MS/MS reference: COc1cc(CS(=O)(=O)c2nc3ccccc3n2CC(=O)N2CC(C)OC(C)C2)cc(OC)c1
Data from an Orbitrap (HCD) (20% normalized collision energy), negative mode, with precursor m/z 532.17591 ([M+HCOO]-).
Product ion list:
44.99755,14 / 63.96169,24 / 151.07515,6 / 193.00601,6 / 215.03668,100 / 307.10654,8 / 371.06665,3 / 486.16763,67.
